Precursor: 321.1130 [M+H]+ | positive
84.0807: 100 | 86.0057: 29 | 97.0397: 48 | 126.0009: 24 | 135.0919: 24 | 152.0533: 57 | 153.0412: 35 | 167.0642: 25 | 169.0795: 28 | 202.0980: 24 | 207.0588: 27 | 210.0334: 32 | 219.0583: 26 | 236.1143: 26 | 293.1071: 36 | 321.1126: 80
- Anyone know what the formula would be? C13H16N6O2S
- Fragment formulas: 169.0795 C8H13N2S+; 153.0412 C5H5N4O2+; 152.0533 C8H10NS+; 86.0057 C3H4NS+; 84.0807 C5H10N+
- Report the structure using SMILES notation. C(N)(=O)Cn1cc(C(=O)N2CCCCC2c2nccs2)nn1
- Instrument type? Bruker timsTOF Pro 2
- Collision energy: 20/40/60 eV combined
- CCS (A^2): 172.8
